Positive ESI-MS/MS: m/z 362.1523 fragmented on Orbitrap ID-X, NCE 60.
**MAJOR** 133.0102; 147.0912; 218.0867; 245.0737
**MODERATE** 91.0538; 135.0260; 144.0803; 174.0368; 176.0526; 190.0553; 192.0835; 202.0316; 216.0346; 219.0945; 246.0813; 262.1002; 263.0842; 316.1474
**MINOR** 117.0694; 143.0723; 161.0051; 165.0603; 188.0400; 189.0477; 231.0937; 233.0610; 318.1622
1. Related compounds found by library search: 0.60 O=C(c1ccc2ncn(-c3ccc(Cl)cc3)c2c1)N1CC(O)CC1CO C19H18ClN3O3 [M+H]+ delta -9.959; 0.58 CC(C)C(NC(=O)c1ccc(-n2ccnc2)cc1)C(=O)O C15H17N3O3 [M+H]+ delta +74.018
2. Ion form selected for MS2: [M+H]+
3. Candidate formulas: C14H27F3NO2PS (-0.5 ppm), C18H23N3O3S (-2.7 ppm), C15H25Cl2N5O (+3.9 ppm), C26H19NO (-4.5 ppm); 40 CHNOPSFCl formulas within 5 ppm
4. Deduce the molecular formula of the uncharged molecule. C18H23N3O3S
5. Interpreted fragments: 262.1002 C13H16N3OS+, 245.0737 C13H13N2OS+, 219.0945 C12H15N2S+, 218.0867 C12H14N2S+, 202.0316 C11H8NOS+
6. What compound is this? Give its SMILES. c1c(-c2nc(CC(=O)NC(C(=O)O)C(C)C)cs2)ccnc1CCC
